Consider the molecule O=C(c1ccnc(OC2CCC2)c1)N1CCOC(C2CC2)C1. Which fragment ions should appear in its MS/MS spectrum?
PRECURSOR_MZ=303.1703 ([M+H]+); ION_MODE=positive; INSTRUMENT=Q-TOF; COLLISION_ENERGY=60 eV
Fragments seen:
| m/e | I(rel) | label |
| ---: | ---: | ---: |
| 78.035 | 374 | C5H4N+ |
| 92.051 | 132 | C6H6N+ |
| 94.030 | 589 | C5H4NO+ |
| 95.038 | 999 | C5H5NO+ |
| 96.045 | 557 | C5H6NO+ |
| 106.030 | 129 | C6H4NO+ |
| 110.061 | 125 | C6H8NO+ |
| 119.061 | 125 | C7H7N2+ |
| 122.025 | 427 | C6H4NO2+ |
| 124.040 | 129 | C6H6NO2+ |
| 137.072 | 136 | C7H9N2O+ |
| 151.051 | 130 | C7H7N2O2+ |
